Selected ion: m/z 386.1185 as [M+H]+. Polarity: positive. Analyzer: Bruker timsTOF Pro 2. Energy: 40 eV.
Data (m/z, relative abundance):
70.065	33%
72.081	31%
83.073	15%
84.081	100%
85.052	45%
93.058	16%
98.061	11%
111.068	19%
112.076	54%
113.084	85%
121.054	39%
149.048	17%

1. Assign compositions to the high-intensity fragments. 113.084 C6H11NO+, 112.076 C6H10NO+, 84.081 C5H10N+
2. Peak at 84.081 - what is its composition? C5H10N+
3. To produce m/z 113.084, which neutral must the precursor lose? C13H9N2O3S
4. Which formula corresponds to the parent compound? C19H19N3O4S
5. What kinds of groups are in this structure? amide; aniline nitrogen; nitrile; sulfonamide; benzene ring; pyrrolidine
6. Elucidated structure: N#Cc1cccc(S(=O)(=O)Nc2cccc(OCC(=O)N3CCCC3)c2)c1
7. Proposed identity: 3-cyano-N-{3-[2-oxo-2-(pyrrolidin-1-yl)ethoxy]phenyl}benzene-1-sulfonamide
